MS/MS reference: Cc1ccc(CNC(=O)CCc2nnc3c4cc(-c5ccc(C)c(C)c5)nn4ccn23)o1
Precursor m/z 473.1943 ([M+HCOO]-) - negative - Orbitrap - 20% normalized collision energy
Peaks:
|质荷比|相对强度|
|---|---|
|44.9976|100|
|110.0602|15|
|427.1862|67|
